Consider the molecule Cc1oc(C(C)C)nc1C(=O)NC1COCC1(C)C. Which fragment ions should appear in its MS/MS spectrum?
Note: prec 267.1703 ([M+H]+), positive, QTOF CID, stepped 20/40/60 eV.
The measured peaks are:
68.014, 2 "C3H2NO+";
82.066, 11 "C5H8N+";
99.081, 3 "C6H11O+";
110.024, 5 "C5H4NO2+";
110.061, 4 "C6H8NO+";
124.076, 5 "C7H10NO+";
151.087, 8 "C8H11N2O+";
152.071, 53 "C8H10NO2+";
169.098, 4 "C8H13N2O2+";
170.082, 2;
211.108, 2 "C10H15N2O3+";
267.171, 100 "C14H23N2O3+"
